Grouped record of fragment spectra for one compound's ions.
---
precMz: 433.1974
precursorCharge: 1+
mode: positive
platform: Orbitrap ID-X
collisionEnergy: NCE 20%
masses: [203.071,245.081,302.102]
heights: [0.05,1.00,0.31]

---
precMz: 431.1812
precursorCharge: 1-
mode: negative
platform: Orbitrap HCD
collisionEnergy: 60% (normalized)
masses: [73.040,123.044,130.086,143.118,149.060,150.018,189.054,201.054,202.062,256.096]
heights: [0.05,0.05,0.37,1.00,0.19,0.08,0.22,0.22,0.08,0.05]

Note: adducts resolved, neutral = 432.1901 from 433.1974 as [M+H]+; 432.1885 from 431.1812 as [M-H]-.
1. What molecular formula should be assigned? C22H28N2O7
2. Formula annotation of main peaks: from the [M-H]- precursor, 201.054 C12H9O3-; 189.054 C11H9O3-; 149.060 C9H9O2-; 143.118 C7H15N2O-; 130.086 C6H12NO2-
3. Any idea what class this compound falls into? Organic acids and derivatives / Carboxylic acids and derivatives
4. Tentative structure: Cc1c(CCC(=O)NCC(=O)NC(CC(C)C)C(=O)O)c(=O)oc2c(C)c(O)ccc12
5. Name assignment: EiM07-28458
